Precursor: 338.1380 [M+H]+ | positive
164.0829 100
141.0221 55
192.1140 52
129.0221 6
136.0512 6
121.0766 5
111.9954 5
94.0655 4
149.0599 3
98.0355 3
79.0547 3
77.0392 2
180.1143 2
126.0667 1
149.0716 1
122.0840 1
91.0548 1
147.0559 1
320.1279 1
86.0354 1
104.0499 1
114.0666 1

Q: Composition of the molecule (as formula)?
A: C15H20ClN5O2
Q: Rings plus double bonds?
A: 8
Q: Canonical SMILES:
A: CCn1c(C2CC(O)C(CNc3ncccc3Cl)C2)n[nH]c1=O
Q: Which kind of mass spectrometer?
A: Bruker timsTOF Pro 2
Q: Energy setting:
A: 40 eV
Q: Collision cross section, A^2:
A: 183.5
